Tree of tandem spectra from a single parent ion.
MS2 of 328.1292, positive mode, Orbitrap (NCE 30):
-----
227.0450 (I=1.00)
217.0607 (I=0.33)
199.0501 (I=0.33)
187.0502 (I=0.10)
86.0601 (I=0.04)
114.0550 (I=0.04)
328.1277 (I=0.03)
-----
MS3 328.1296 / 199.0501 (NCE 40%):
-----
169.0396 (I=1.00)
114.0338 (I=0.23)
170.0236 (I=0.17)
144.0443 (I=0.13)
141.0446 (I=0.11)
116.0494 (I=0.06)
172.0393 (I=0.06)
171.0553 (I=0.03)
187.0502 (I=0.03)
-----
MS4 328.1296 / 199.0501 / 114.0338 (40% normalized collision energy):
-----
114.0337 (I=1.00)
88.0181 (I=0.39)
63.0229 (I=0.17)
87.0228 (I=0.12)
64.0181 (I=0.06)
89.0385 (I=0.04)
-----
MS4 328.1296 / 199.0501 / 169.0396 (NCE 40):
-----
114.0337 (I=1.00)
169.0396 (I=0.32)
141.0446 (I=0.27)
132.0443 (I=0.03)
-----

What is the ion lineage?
C17H18N3O4+, minus C6H11NO2 gives C11H7N2O2+, minus CH2O gives C10H5N2O+
Q: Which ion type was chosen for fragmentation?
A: [M+H]+
Q: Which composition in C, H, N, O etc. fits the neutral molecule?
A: C17H17N3O4
Q: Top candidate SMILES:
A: O=C(Cn1cnc2c(oc3ccccc32)c1=O)NC1CCOCC1
